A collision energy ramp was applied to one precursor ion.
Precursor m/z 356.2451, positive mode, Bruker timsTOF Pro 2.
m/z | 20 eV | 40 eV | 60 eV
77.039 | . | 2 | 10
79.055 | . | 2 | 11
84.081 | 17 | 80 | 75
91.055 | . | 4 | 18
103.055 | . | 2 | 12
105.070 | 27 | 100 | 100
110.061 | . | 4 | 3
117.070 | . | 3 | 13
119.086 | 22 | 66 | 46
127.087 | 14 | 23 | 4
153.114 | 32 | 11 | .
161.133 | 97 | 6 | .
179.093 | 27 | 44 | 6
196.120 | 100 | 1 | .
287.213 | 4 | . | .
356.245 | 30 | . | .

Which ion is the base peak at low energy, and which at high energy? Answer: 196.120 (C8H14N5O+) and 105.070 (C8H9+), respectively.
1. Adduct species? [M+H]+
2. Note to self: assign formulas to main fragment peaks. 196.120 C8H14N5O+; 179.093 C8H11N4O+; 161.133 C12H17+; 153.114 C7H13N4+; 127.087 C6H11N2O+; 105.070 C8H9+; 103.055 C8H7+; 91.055 C7H7+
3. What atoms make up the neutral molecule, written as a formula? C20H29N5O
4. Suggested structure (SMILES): C1CC(n2cncn2)CN(C(=O)NC(c2cccc(C)c2)C(C)(C)C)C1
